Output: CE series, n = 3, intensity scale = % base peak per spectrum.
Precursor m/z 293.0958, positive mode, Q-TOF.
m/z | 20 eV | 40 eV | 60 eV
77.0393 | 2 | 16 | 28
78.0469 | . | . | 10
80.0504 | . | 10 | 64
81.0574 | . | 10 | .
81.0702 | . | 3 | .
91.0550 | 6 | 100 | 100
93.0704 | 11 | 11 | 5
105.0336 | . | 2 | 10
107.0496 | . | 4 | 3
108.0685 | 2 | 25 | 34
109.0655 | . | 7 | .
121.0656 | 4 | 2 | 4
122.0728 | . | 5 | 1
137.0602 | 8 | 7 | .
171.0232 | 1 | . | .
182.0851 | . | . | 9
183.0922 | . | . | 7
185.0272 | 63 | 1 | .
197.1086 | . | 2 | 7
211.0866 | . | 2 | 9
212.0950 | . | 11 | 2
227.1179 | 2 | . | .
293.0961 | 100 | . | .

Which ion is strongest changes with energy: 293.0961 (C14H17N2O3S+) at the low end, 91.0550 (C7H7+) at the high end.
Adduct: [M+H]+
Formula: C14H16N2O3S
Smiles: COc1ccc(C)cc1S(=O)(=O)Nc1cc(C)ccn1
